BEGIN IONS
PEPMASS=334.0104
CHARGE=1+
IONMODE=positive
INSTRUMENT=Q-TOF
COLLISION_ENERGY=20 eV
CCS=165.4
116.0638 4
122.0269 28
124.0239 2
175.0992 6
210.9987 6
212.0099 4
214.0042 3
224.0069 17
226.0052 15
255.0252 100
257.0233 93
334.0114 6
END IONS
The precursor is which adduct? [M+H]+
Computed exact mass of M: 333.0034
Precursor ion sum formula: C12H17BrNO3S+
Assign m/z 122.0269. C3H8NO2S+
Neutral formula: C12H16BrNO3S
How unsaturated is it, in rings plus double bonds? 5
Structural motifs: sulfonamide; benzene ring; morpholine; aryl bromide
Predicted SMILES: CC1C(c2ccc(Br)cc2)OCCN1S(C)(=O)=O
